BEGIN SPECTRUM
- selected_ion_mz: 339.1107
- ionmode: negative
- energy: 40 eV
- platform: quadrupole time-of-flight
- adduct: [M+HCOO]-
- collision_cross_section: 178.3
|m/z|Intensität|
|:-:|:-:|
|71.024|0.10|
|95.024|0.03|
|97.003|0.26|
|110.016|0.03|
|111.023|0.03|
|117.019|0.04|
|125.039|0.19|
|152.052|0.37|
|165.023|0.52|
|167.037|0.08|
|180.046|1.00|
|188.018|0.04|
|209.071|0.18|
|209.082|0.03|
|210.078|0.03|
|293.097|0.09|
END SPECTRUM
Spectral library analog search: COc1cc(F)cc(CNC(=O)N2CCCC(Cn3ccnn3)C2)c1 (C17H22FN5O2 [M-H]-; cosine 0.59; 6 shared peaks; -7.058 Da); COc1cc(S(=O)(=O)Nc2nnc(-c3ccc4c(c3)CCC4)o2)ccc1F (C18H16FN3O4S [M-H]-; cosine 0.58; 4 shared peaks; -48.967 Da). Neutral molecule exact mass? 294.1128. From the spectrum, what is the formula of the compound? C13H15FN4O3. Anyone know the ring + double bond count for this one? 8. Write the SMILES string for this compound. COc1cc(F)cc(CNC(=O)NCc2nc(C)no2)c1.
